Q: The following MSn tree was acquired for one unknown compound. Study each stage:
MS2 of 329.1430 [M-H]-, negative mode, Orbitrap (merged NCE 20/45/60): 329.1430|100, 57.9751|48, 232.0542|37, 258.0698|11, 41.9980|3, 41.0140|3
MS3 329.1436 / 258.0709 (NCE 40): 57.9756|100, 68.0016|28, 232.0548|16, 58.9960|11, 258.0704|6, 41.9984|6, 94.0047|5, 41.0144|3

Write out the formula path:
C17H21N4OS-, minus C4H9N gives C13H12N3OS-
- Give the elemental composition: C17H22N4OS
- Which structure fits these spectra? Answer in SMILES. Cc1ccccc1Cc1n[nH]c(SCCN2CCCC2)nc1=O
